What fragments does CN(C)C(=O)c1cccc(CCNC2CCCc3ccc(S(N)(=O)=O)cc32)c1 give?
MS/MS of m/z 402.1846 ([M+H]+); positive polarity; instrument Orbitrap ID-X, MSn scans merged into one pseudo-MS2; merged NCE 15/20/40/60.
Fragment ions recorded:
(193.1335 : 100) <C11H17N2O+>
(148.0756 : 42) <C9H10NO+>
(176.1071 : 23) <C11H14NO+>
(131.0491 : 22) <C9H7O+>
(130.0777 : 20) <C10H10+>
(103.0541 : 19) <C8H7+>
(72.0443 : 13) <C3H6NO+>
(133.0647 : 9) <C9H9O+>
(91.0542 : 9) <C7H7+>
(95.0490 : 7)
(105.0698 : 6) <C8H9+>
(210.0585 : 6) <C10H12NO2S+>
